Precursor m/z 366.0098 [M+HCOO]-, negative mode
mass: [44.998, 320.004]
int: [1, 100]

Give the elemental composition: C13H12BrN3O2. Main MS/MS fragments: 320.004 C13H11BrN3O2-. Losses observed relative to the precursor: CH2O2 (formic acid from the adduct) to 320.004. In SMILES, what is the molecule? COc1ncc(C(=O)NCc2cccc(Br)c2)cn1. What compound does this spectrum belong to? N-[(3-BROMOPHENYL)METHYL]-2-METHOXYPYRIMIDINE-5-CARBOXAMIDE. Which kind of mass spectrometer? Orbitrap ID-X. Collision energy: NCE 15.
